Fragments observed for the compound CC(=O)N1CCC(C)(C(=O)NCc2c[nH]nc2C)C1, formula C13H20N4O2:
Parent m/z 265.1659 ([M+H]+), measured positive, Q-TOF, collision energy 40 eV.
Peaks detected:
- Mz=68.050, y=29, annotation=C4H6N+
- Mz=84.081, y=506, annotation=C5H10N+
- Mz=95.061, y=999, annotation=C5H7N2+
- Mz=112.076, y=28, annotation=C6H10NO+
- Mz=126.092, y=73, annotation=C7H12NO+
- Mz=129.103, y=23, annotation=C6H13N2O+
- Mz=171.113, y=23, annotation=C8H15N2O2+
Ion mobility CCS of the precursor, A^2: 158.1
